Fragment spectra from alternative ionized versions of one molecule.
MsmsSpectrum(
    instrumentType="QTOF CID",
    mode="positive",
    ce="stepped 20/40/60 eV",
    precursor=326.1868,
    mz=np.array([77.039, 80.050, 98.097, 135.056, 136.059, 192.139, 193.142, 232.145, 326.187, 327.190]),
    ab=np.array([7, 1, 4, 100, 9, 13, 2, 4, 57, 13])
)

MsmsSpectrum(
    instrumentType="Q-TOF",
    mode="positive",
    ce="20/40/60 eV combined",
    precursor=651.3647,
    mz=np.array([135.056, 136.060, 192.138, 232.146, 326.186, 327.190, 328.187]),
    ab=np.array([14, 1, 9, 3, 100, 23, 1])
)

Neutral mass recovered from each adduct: 325.1795 from 326.1868 as [M+H]+, 325.1787 from 651.3647 as [2M+H]+.
- Formula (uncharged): C19H23N3O2
- Key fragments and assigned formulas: from the [2M+H]+ precursor, 326.186 C19H24N3O2+, 232.146 C13H18N3O+, 192.138 C12H18NO+, 135.056 C7H7N2O+
- Report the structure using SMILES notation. c1ccccc1OCC1CCCN(C(=O)c2n[nH]c3c2CCC3)C1
